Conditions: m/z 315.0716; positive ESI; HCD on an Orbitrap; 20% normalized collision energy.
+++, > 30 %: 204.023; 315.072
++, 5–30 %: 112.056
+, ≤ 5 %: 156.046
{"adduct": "[M+H]+", "neutral_mass": "314.0638", "candidate_formulas": "C9H10F4N4O4 (+1.6 ppm), C15H11FN4OS (+1.8 ppm), C14H13ClF2N2O2 (+3.1 ppm), C14H16ClFN2OS (-4.0 ppm); 32 CHNOPSFCl formulas within 5 ppm", "formula": "C15H11FN4OS", "groups": "amide; pyridine; thiazole; aryl fluoride", "smiles": "Cc1cnc(C(=O)Nc2nc(-c3ccccn3)cs2)c(F)c1"}
